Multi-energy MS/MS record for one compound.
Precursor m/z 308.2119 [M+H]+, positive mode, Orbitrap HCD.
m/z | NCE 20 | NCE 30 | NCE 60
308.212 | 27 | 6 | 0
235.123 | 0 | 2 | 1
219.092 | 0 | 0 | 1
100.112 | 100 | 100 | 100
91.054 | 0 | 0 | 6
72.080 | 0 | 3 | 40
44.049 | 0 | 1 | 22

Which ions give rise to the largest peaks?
100.112 C6H14N+, 72.080 C4H10N+, 44.049 C2H6N+
Composition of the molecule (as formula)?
C20H25N3
Can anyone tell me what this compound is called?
RL4C6UA9R2
Write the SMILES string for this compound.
CCN(CC)CCn1c(Cc2ccccc2)nc2ccccc21
